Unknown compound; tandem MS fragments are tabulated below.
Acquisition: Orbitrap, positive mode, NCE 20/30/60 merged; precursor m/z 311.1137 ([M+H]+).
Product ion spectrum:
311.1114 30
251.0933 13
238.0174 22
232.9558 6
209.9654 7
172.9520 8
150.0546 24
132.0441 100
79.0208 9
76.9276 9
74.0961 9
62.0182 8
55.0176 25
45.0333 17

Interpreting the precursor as [M+H]+ gives M = 311.1137 - 1.0073, i.e. 310.1064 Da.
5 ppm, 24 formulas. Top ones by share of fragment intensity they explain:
C16H14N4O3 -0.5 ppm, 73%
C11H15ClN8O +2.2 ppm, 73%
C10H15N8O2P +2.8 ppm, 73%
C13H15FN4O4 -4.2 ppm, 73%
C9H11FN10O2 +4.4 ppm, 73%
Fragment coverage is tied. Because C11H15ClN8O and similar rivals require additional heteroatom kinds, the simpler C16H14N4O3 is chosen (-0.5 ppm; RDBE 12).
Taking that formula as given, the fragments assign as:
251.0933 C14H11N4O+, loss of C2H4O2
150.0546 C8H8NO2+, loss of C8H7N3O
132.0441 C8H6NO+, loss of C8H9N3O2
55.0176 C3H3O+, loss of C13H12N4O2
45.0333 C2H5O+, loss of C14H10N4O2
The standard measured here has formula C16H14N4O3 and structure COCC(=O)Nc1ccccc1-c1nc(-c2cccnc2)no1.
